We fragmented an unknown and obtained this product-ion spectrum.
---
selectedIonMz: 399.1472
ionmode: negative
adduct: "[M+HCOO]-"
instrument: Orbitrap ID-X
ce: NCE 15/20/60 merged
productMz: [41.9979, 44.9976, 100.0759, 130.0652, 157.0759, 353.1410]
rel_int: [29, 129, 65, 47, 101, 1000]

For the [M+HCOO]- case the neutral comes to 399.1472 - 44.9982 = 354.1490 Da.
Formula: C21H23ClN2O, -2.5 ppm, RDBE 11 (one of 33 candidates at 5 ppm).
Consistent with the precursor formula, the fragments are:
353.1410 C21H22ClN2O-, loss of formic acid from the adduct (CH2O2)
157.0759 C10H9N2-, loss of C12H15ClO3
130.0652 C9H8N-, loss of C13H16ClNO3
100.0759 C5H10NO-, loss of C17H14ClNO2
Bond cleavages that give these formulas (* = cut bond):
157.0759 *NCC(*)c1c[nH]c2ccccc12
130.0652 *C(*)c1c[nH]c2ccccc12
100.0759 *NC(=O)CC(C)C
Best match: C(=O)(CC(C)C)NCC(c1ccccc1Cl)c1c[nH]c2ccccc12 [C21H23ClN2O]
How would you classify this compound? Indoles and derivatives / Indoles
